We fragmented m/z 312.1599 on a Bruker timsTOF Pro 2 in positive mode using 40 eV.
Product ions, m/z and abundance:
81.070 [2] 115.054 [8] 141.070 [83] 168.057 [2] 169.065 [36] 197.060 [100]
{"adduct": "[M+H]+", "neutral_mass": "311.1521", "precursor_ion": "C19H22NO3+", "fragments": "197.060 C13H9O2+, 169.065 C12H9O+, 141.070 C11H9+", "formula": "C19H21NO3", "rdbe": "10", "groups": "amide; alcohol; benzene ring; pyrrolidine", "smiles": "CC1CN(C(=O)c2cccc(Oc3ccccc3)c2)CC1CO", "name": "rac-[(3R,4R)-4-methyl-1-(3-phenoxybenzoyl)pyrrolidin-3-yl]methanol"}
